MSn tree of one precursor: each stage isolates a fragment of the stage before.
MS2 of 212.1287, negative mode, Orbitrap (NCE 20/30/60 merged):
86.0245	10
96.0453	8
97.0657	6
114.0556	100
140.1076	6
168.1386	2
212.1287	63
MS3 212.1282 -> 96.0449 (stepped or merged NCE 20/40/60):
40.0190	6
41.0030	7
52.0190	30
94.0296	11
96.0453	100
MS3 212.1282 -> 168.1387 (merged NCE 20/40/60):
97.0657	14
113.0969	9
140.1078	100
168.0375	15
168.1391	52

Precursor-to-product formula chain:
C11H18NO3- -(C6H12O2)-> C5H6NO-
C11H18NO3- -(CO2)-> C10H18NO-
Adduct	[M-H]-
Formula	C11H19NO3
Smiles	CC(C)(C)CC(=O)NC1(C(=O)O)CCC1
